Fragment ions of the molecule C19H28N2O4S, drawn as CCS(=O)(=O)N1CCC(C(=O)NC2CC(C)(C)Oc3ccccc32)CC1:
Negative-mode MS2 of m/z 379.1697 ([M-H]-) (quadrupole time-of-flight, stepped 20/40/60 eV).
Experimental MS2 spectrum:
mz = [79.9809,93.0012,93.0346,108.0125,118.0301,120.0456,159.0811,219.0801,231.1140,287.1772,323.1078,379.1697];
y = [0.09,0.04,0.11,0.23,0.20,0.62,0.03,0.05,0.05,0.11,0.27,1.00];
assignment = ["H2NO2S-","C2H5O2S-","C6H5O-","C2H6NO2S-","C7H4NO-","C7H6NO-","C11H11O-","C8H15N2O3S-","C13H15N2O2-","C17H23N2O2-","C15H19N2O4S-","C19H27N2O4S-"]
